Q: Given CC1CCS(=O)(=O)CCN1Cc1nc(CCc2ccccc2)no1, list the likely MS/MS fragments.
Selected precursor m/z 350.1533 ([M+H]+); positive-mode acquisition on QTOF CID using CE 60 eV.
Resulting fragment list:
104.0171,100 C3H6NOS+ / 176.0747,76 C7H14NO2S+ / 122.0275,67 C3H8NO2S+ / 96.0814,13 C6H10N+ / 77.0062,11 C2H5OS+ / 110.0969,7 C7H12N+ / 120.0113,5 C3H6NO2S+ / 93.0017,5 C2H5O2S+ / 75.9856,4 CH2NOS+ / 82.0661,3 C5H8N+ / 92.0169,3 C2H6NOS+ / 148.0433,3 C5H10NO2S+
